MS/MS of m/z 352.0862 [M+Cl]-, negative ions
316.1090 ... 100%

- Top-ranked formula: C19H15N3O2
- Give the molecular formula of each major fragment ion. 316.1090 C19H14N3O2-
- Groups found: amide; benzene ring; furan; imidazole
- Tentative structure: O=C(NC(c1ccccc1)c1nc2ccccc2[nH]1)c1ccco1
- MS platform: Orbitrap ID-X
- Which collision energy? NCE 20%
